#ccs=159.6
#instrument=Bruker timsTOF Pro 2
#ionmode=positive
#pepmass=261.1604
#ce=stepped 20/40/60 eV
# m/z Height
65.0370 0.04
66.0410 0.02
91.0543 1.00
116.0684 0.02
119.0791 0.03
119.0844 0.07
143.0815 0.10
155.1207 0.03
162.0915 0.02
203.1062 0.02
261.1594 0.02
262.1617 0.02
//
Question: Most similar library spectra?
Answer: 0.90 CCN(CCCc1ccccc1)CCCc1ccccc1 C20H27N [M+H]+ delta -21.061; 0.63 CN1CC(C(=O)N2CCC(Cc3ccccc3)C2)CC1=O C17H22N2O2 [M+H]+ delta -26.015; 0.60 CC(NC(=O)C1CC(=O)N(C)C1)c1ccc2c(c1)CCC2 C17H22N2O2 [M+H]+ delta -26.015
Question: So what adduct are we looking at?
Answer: [M+H-NH3]+
Question: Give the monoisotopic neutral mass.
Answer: 277.1790
Question: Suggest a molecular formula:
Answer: C15H23N3O2
Question: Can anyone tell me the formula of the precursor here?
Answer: C15H21N2O2+
Question: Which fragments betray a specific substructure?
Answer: 91.0543 = benzyl/tropylium
Question: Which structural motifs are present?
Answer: amide, urea, benzene ring
Question: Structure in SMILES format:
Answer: CC(CNC(=O)C(NC(N)=O)C(C)C)c1ccccc1
